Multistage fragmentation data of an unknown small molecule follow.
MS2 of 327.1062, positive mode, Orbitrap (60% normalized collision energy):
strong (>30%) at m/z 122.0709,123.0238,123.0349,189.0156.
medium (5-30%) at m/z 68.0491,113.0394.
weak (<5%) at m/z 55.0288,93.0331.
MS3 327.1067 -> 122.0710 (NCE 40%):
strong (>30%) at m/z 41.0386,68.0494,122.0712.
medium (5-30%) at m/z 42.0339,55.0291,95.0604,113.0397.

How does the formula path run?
C14H14F3N4O2+ -(C8H6F3NO2)-> C6H8N3+
Which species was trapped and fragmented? [M+H]+. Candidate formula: C14H13F3N4O2. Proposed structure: O=C(NC1CCCn2ncnc21)c1ccccc1OC(F)(F)F.
